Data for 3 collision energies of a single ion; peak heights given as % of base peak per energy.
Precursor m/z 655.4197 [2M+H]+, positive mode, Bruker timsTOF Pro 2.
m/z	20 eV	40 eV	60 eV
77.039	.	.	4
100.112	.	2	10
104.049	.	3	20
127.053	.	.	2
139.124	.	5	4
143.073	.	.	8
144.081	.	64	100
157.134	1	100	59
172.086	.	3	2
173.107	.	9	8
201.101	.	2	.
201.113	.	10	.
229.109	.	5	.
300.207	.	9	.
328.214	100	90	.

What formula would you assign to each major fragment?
328.214 C18H26N5O+, 157.134 C8H17N2O+, 100.112 C6H14N+
Based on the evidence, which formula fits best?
C18H25N5O
Structure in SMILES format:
CC(NCC(=O)N1CCCCCC1)c1cn(-c2ccccc2)nn1
